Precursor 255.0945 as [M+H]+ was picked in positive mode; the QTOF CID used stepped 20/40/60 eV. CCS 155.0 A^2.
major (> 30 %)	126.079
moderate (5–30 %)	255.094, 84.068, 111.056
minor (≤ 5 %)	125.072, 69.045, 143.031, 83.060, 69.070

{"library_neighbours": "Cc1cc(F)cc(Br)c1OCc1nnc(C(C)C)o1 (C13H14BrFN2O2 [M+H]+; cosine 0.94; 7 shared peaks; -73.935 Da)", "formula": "C12H12F2N2O2", "precursor_ion": "C12H13F2N2O2+", "groups": "benzene ring, aryl fluoride", "smiles": "CC(C)c1nnc(COc2cc(F)ccc2F)o1"}
